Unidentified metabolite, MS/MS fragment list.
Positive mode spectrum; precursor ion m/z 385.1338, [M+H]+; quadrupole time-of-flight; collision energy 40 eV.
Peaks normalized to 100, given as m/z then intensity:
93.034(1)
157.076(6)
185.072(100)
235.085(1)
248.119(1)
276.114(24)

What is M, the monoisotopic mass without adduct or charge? 384.1256
Annotated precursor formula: C19H21N4O3S+
What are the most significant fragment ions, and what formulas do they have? 276.114 C17H14N3O+, 185.072 C11H9N2O+, 157.076 C10H9N2+
Suggest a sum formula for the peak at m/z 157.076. C10H9N2+
Neutral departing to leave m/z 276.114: C2H7NO2S
So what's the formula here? C19H20N4O3S
How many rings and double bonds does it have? 12
Which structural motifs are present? amide, sulfonamide, benzene ring
Annotated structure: Cc1nc2ccc(C(=O)Nc3ccc(S(=O)(=O)N(C)C)cc3)cc2nc1C
